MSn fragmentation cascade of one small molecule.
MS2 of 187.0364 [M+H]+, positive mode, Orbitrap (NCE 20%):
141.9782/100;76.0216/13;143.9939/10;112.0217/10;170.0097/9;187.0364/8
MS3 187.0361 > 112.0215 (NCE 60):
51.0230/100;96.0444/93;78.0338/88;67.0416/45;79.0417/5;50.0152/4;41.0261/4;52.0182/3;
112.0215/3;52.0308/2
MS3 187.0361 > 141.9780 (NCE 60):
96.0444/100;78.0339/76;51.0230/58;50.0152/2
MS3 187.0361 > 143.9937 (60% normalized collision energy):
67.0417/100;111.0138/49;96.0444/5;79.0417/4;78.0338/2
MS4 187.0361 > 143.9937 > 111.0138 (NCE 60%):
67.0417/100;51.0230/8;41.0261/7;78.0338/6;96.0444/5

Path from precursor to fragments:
C7H11N2S2+ -(C2H5NS)-> C5H6NS+
C7H11N2S2+ -(C2H7N)-> C5H4NS2+
C7H11N2S2+ -(C2H5N)-> C5H6NS2+ -(HS)-> C5H5NS+
Formula:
C7H10N2S2
Resolved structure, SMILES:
NCCSSc1ccccn1
